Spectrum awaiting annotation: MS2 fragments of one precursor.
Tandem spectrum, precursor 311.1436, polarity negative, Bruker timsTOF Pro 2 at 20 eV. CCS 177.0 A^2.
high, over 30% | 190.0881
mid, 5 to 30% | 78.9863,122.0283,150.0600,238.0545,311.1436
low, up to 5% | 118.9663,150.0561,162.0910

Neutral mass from [M-H]-: 311.1436 + 1.0073 = 312.1509 Da.
Got 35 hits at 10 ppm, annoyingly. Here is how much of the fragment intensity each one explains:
C15H24N2O3S +0.4 ppm, 98%
C9H25N6O2PS +3.7 ppm, 97%
C8H21FN8O2S +5.3 ppm, 97%
Preferred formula C15H24N2O3S -- +0.4 ppm, RDBE 5, strongest fragment support.
Here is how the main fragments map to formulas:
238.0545 C11H12NO3S-, loss of diethylamine (C4H11N)
150.0600 C5H12NO2S-, loss of C10H11NO
122.0283 C3H8NO2S-, loss of C12H15NO
78.9863 CH3O2S-, loss of C14H20N2O
Parts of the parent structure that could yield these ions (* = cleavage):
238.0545 *S(=O)(=O)CC(=O)NC(C)c1ccc(C)cc1
150.0600 *CS(=O)(=O)N(CC)CC
78.9863 *CS(*)(=O)=O
The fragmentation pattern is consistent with CCN(CC)S(=O)(=O)CC(=O)NC(C)c1ccc(C)cc1, formula C15H24N2O3S.
